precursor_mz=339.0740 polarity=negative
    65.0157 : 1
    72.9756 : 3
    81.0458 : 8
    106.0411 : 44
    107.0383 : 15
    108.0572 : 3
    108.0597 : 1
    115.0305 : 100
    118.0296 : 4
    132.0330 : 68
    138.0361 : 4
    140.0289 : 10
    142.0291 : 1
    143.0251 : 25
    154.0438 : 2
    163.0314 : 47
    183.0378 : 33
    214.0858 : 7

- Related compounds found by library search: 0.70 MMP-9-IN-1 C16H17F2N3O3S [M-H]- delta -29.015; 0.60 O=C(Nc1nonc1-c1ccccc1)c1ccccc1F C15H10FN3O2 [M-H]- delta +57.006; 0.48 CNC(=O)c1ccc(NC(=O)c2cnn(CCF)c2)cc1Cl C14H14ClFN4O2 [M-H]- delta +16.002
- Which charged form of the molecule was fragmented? [M-H]-
- Formula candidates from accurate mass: C12H8F4N8 (+1.4 ppm), C8H13F5N4O5 (+2.0 ppm), C14H14F2N4O2S (+2.1 ppm), C11H16Cl2F2N6 (+9.2 ppm), C13H22Cl2N2O2S (+9.9 ppm); 100 CHNOPSFCl formulas within 10 ppm
- So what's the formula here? C14H14F2N4O2S
- For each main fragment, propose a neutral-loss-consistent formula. 140.0289 C5H6N3S-; 138.0361 C7H5FNO-; 106.0411 C5H4N3-
- Structure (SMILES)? Cc1cc(N)nc(SCC(=O)Nc2ccc(OC(F)F)cc2)n1
- Instrument: Bruker timsTOF Pro 2
- Collision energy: 60 eV
- CCS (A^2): 176.2
